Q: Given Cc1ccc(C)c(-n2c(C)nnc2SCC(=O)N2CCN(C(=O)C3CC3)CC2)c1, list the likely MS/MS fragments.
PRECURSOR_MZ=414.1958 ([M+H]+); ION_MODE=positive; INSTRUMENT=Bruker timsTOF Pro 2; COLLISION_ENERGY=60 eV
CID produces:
moz: [69.045, 105.070, 130.066, 145.077, 150.037, 156.081, 157.089, 158.096, 163.045, 177.049, 186.103, 188.119, 198.103, 218.074, 232.091, 260.085]
int: [100, 11, 12, 28, 15, 14, 13, 11, 11, 14, 26, 28, 15, 14, 28, 82]
Ion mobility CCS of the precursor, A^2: 194.2
